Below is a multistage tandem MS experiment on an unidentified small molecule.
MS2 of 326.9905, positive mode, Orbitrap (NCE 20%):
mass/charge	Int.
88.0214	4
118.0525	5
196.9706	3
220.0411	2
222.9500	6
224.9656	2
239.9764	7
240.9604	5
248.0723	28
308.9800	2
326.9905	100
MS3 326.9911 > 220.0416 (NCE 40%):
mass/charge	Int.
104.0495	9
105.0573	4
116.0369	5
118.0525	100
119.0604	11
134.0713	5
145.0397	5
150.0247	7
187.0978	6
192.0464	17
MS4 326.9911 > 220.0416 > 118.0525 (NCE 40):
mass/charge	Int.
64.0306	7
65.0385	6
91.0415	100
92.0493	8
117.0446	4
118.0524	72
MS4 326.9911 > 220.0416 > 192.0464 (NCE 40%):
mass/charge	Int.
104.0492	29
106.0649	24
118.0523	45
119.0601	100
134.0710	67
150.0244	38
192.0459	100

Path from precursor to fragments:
C11H12BrN4OS+ -(C2H4Br)-> C9H8N4OS+ -(CO)-> C8H8N4S+
1. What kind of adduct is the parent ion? [M+H]+
2. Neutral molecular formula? C11H11BrN4OS
3. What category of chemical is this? Thioethers / Aryl thioethers
4. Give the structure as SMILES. CCSc1nc(=O)c(-c2cc(Br)ccc2N)n[nH]1
